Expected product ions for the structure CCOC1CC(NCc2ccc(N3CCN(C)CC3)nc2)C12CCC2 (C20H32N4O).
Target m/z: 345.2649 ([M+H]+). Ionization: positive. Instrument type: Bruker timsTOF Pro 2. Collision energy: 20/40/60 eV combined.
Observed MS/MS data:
30-100% at m/z 135.0922 [C8H11N2+]; 345.2657 [C20H33N4O+].
5-30% at m/z 121.0770 [C7H9N2+]; 133.0768 [C8H9N2+]; 134.0844 [C8H10N2+]; 161.1080 [C10H13N2+]; 190.1349 [C11H16N3+]; 192.1492 [C11H18N3+]; 288.2082 [C17H26N3O+].
0-5% at m/z 106.0660 [C7H8N+].
CCS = 197.8
